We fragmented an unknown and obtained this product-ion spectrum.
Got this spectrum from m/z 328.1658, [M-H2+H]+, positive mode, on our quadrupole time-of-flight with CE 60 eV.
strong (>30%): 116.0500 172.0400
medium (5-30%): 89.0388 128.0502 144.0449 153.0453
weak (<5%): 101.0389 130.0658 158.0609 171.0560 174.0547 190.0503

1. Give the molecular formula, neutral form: C18H23N3O3
2. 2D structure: C1(NC(=O)N(C)C)CCCN(C(=O)c2coc3c(C)cccc23)C1
